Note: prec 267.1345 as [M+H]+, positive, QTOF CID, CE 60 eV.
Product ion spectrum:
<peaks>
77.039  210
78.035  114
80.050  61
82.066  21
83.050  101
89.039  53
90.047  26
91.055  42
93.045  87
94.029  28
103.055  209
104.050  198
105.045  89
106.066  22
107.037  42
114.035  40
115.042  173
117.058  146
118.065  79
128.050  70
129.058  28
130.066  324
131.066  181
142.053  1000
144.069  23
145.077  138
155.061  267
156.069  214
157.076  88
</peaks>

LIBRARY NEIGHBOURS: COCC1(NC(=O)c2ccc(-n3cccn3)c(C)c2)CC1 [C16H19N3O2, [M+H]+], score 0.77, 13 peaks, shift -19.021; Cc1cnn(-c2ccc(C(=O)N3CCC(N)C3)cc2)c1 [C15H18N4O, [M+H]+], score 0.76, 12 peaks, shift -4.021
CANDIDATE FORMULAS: C13H18N2O4 (+2.1 ppm), C14H19FN2S (+7.2 ppm), C13H21ClF2O (+8.7 ppm); 17 CHNOPSFCl formulas within 10 ppm
FORMULA: C13H18N2O4
PRECURSOR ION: C13H19N2O4+
FRAGMENTS: 156.069 C10H8N2+; 155.061 C10H7N2+; 145.077 C9H9N2+; 142.053 C9H6N2+; 105.045 C6H5N2+; 83.050 C5H7O+; 78.035 C5H4N+; 77.039 C6H5+
GROUPS: carboxylic acid; alcohol; pyridine
SMILES: CCOC1CC(O)(CNc2cccc(C(=O)O)n2)C1
